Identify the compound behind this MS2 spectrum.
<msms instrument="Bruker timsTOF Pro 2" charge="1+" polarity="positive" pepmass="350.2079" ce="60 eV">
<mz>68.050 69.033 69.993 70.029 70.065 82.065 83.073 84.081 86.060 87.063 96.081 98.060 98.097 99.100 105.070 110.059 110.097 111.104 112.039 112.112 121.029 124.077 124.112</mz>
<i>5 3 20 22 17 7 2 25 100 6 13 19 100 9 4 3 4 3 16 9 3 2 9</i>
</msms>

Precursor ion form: [M+H]+. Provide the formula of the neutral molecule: C18H27N3O4. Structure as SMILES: CCOc1ccccc1OC1CCN(CCCC(=O)NC(N)=O)CC1. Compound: {4-[4-(2-ethoxyphenoxy)piperidin-1-yl]butanoyl}urea.
